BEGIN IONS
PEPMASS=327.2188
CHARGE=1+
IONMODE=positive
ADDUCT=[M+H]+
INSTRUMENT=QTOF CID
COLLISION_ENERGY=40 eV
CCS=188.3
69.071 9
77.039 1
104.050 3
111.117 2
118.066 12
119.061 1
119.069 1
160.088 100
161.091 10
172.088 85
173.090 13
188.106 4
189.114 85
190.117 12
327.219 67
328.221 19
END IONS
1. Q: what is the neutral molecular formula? C19H26N4O
2. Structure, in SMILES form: Cn1c(CNC(=O)C2CCCCCCC2)nnc1-c1ccccc1
